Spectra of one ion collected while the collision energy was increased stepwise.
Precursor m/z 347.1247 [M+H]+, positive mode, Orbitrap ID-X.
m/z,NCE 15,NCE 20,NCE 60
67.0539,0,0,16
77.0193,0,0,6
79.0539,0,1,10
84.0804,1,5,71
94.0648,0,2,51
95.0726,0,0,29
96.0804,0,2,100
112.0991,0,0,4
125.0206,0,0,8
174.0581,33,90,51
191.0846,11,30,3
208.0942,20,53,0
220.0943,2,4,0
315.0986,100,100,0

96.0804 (C6H10N+) becomes the base peak at high energy, while 315.0986 (C11H18F3N2O3S+) holds that role at low energy.
fragments: 315.0986 C11H18F3N2O3S+; 208.0942 C9H13F3NO+; 191.0846 C7H15N2O2S+; 174.0581 C7H12NO2S+; 96.0804 C6H10N+; 95.0726 C6H9N+; 94.0648 C6H8N+; 84.0804 C5H10N+
formula: C12H21F3N2O4S
smiles: COC1(CNC(=O)CCC(F)(F)F)CCN(S(C)(=O)=O)CC1
